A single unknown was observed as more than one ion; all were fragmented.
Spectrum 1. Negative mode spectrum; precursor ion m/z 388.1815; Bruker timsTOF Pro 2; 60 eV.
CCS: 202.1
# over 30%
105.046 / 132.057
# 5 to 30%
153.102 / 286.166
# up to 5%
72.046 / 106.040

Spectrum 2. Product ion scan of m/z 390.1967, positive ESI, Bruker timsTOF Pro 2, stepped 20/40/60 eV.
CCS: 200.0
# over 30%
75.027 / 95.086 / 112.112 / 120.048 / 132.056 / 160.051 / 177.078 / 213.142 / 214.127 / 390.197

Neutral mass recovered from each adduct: 389.1888 from 388.1815 as [M-H]-, 389.1894 from 390.1967 as [M+H]+.
Q: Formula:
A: C19H27N5O2S
Q: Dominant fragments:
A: from the [M-H]- precursor, 286.166 C15H20N5O-; 153.102 C8H13N2O-; 132.057 C7H6N3-; 72.046 C3H6NO-
Q: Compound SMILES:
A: CSC(C)C(=O)NC1(CNC(=O)c2cnc3c(c2)ncn3C)CCCCC1
Q: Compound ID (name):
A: 3-methyl-N-({1-[2-(methylsulfanyl)propanamido]cyclohexyl}methyl)-3H-imidazo[4,5-b]pyridine-6-carboxamide
